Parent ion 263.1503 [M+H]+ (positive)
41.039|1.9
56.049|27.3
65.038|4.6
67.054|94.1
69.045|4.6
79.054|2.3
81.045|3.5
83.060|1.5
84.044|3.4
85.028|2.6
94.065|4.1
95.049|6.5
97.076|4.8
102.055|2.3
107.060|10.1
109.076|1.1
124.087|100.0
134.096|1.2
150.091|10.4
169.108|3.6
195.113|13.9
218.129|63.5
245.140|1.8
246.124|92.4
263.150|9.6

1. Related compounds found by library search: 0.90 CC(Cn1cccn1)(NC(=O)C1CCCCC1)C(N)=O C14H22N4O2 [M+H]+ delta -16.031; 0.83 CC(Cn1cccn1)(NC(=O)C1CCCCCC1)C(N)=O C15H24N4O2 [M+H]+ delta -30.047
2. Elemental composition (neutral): C13H18N4O2
3. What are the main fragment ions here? 246.124 C13H16N3O2+, 218.129 C12H16N3O+, 124.087 C6H10N3+, 67.054 C5H7+, 56.049 C3H6N+
4. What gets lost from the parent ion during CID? H3N (ammonia) to 246.124; CH3NO (formamide (or NH3 + CO)) to 218.129
5. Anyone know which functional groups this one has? amide, pyrazole
6. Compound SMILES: CC(Cn1cccn1)(NC(=O)C1CC=CC1)C(N)=O
7. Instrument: Orbitrap ID-X, MSn scans merged into one pseudo-MS2
8. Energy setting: NCE 15/20/40/60 merged
